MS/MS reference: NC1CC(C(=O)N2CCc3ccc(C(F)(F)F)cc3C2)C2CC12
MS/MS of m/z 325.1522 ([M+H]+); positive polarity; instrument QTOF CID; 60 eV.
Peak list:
115.056 12
116.063 23
133.046 11
140.051 13
141.058 23
145.046 24
160.057 16
163.036 14
164.044 20 C10H6F2+
165.052 79
183.042 19 C10H6F3+
184.040 12
185.055 21
190.047 74
210.054 100 C11H7F3N+
228.064 13 C11H9F3NO+
Ion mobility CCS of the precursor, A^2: 179.0
